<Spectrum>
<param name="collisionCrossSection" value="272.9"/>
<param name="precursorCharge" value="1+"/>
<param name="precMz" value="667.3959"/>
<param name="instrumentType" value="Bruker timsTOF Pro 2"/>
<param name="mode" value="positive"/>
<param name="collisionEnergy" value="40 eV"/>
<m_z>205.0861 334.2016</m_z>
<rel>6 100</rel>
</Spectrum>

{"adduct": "[2M+H]+", "formula": "C19H27NO4", "fragments": "334.2016 C19H28NO4+; 205.0861 C12H13O3+", "smiles": "CC1(C)CN(C(=O)c2ccc(OC3CCOCC3)cc2)CCC1O"}
